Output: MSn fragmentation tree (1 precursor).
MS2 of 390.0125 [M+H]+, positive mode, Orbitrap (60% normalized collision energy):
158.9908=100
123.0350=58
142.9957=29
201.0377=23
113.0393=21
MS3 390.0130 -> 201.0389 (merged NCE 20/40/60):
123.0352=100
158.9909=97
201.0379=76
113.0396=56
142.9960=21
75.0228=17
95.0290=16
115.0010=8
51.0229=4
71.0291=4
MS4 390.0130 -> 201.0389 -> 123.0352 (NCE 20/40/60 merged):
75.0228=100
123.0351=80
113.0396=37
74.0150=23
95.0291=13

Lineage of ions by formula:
C16H15Cl2FNO3S+ -(C7H5Cl2NO)-> C9H10FO2S+
Assigned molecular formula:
C16H14Cl2FNO3S
What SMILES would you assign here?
O=S(=O)(CCCC(=O)Nc1cccc(Cl)c1Cl)c1ccc(F)cc1
